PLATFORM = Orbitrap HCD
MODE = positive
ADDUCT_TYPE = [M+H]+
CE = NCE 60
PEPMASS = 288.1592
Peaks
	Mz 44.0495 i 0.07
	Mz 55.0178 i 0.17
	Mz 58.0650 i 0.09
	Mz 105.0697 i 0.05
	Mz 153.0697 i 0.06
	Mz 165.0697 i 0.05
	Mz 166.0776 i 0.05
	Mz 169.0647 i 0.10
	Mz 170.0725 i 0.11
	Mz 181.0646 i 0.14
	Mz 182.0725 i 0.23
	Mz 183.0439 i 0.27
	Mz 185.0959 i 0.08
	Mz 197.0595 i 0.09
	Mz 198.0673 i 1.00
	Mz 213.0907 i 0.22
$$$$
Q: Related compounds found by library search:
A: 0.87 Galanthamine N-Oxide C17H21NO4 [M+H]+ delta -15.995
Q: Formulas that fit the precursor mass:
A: C17H21NO3 (-0.8 ppm), C11H22N5O2P (+2.8 ppm), C12H24F3NOS (-4.0 ppm); 12 CHNOPSFCl formulas within 5 ppm
Q: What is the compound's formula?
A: C17H21NO3
Q: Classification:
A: Amaryllidaceae alkaloids / Galanthamine-type amaryllidaceae alkaloids
Q: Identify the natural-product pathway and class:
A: Alkaloids; Tyrosine alkaloids
Q: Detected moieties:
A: alcohol, methoxy, tertiary amine, benzene ring
Q: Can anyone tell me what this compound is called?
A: galanthamine
Q: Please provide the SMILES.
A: COc1ccc2c3c1OC1CC(O)C=CC31CCN(C)C2
